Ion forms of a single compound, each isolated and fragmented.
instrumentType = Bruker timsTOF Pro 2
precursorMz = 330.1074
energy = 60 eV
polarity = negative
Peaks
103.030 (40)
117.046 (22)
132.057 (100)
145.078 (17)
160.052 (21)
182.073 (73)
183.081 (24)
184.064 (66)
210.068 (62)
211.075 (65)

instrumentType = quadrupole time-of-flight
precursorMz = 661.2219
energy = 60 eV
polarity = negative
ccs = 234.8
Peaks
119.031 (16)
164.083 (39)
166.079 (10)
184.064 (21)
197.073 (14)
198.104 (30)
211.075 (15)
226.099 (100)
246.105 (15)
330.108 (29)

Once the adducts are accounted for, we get 331.1147 from 330.1074 as [M-H]-; 331.1146 from 661.2219 as [2M-H]-.
formula: C14H16F3N3O3
fragments: from the [M-H]- precursor, 184.064 C11H8N2O-, 132.057 C7H6N3-, 117.046 C7H5N2-, 103.030 C6H3N2-
name: (3S,4S)-1-[6-(dimethylamino)pyridine-3-carbonyl]-4-(trifluoromethyl)pyrrolidine-3-carboxylic acid
smiles: CN(C)c1ccc(C(=O)N2CC(C(=O)O)C(C(F)(F)F)C2)cn1
